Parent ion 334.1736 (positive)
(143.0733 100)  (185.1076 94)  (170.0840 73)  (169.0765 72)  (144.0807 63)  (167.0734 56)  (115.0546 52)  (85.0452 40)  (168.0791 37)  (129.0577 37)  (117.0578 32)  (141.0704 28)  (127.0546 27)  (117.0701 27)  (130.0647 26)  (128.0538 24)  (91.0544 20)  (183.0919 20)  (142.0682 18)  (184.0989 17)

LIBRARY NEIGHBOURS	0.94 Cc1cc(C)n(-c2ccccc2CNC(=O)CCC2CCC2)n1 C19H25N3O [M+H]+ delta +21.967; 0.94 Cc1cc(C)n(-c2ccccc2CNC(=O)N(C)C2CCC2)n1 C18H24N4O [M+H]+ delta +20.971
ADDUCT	[M+H]+
FORMULA	C18H21F2N3O
FRAGMENTS	185.1076 C12H13N2+, 170.0840 C11H10N2+, 143.0733 C10H9N+
RDBE	9
GROUPS	amide, benzene ring, pyrazole
SMILES	Cc1cc(C)n(-c2ccccc2CNC(=O)C2CCC(F)(F)C2)n1
INSTRUMENT	Bruker timsTOF Pro 2
COLLISION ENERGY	60 eV
CCS	176.8
